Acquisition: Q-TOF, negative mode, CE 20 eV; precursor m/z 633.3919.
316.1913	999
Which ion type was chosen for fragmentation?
[2M-H]-
What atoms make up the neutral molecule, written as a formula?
C19H27NO3
